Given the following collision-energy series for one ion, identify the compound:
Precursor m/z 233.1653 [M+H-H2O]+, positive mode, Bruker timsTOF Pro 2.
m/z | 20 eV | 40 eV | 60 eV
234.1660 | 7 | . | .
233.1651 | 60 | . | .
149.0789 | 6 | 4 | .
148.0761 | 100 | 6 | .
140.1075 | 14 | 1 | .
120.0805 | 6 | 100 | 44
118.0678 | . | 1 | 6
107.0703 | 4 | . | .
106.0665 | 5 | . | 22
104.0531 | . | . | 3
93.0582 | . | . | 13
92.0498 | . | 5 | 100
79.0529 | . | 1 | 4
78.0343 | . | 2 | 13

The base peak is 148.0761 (C9H10NO+) when the collision energy is low and 92.0498 (C6H6N+) when it is high.
- For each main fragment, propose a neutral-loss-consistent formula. 148.0761 C9H10NO+; 140.1075 C8H14NO+; 120.0805 C8H10N+; 106.0665 C7H8N+; 93.0582 C6H7N+; 92.0498 C6H6N+; 78.0343 C5H4N+
- Chemical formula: C14H22N2O2
- Give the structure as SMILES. CC(C)C(O)CNC(=O)CCCc1ccccn1
- Substance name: N-(2-hydroxy-3-methylbutyl)-4-(pyridin-2-yl)butanamide
